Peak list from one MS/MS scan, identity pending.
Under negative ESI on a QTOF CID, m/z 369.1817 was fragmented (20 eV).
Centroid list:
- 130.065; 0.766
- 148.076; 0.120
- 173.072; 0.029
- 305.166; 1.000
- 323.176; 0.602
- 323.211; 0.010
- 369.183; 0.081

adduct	[M+HCOO]-
neutral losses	CH2O2 (formic acid from the adduct) to 323.176
formula	C20H24N2O2
smiles	Cc1cc(C)cc(CCNC(=O)NC2c3ccccc3CC2O)c1
name	1-[2-(3,5-dimethylphenyl)ethyl]-3-[(1R,2S)-2-hydroxy-2,3-dihydro-1H-inden-1-yl]urea
